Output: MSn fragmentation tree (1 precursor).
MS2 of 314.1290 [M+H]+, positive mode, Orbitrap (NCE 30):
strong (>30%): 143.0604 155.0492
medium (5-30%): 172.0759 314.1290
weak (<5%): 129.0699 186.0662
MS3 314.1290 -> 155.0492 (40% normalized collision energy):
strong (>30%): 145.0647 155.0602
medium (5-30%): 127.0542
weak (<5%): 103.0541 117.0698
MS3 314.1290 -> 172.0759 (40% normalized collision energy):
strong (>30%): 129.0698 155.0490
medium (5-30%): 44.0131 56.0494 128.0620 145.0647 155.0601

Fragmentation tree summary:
C20H16N3O+ -(C9H9N3)-> C11H7O+
C20H16N3O+ -(C9H6N2)-> C11H10NO+
Empirical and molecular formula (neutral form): C20H15N3O
Connectivity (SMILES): O=C(NN=Cc1c[nH]c2ccccc12)c1cccc2ccccc12
